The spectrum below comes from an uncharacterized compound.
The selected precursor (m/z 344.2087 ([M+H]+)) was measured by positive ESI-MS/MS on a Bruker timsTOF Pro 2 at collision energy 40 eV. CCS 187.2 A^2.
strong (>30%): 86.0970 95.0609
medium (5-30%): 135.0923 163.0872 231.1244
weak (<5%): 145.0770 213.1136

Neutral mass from [M+H]+: 344.2087 - 1.0073 = 343.2014 Da.
Formula: C18H25N5O2, +1.7 ppm, RDBE 9 (one of 29 candidates at 10 ppm).
Reading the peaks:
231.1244 C12H15N4O+, loss of C6H11NO
163.0872 C9H11N2O+, loss of C9H15N3O
135.0923 C8H11N2+, loss of C10H15N3O2
95.0609 C5H7N2+, loss of C13H19N3O2
86.0970 C5H12N+, loss of C13H14N4O2
Putative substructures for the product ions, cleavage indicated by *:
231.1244 *Nc1cccc(NC(=O)C(C)n2cccn2)c1
95.0609 *C(C)n1cccn1
86.0970 *CN(C)C(C)C
Note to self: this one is CC(C)N(C)CC(=O)Nc1cccc(NC(=O)C(C)n2cccn2)c1, C18H25N5O2.
